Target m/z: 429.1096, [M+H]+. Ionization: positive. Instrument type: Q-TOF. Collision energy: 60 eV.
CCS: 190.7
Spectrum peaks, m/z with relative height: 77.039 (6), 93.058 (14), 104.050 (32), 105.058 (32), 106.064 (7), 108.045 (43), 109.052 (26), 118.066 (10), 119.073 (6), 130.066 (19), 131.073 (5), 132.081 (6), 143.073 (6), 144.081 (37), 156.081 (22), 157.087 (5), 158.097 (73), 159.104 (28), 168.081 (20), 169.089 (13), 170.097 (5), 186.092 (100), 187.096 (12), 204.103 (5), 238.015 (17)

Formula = C19H19F3N2O4S
Fragments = 168.081 C12H10N+, 158.097 C11H12N+, 156.081 C11H10N+, 144.081 C10H10N+, 109.052 C6H7NO+, 108.045 C6H6NO+, 105.058 C7H7N+, 104.050 C7H6N+
Smiles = O=C(Nc1ccc(O)cc1)C1CCN(c2ccccc2S(=O)(=O)C(F)(F)F)CC1
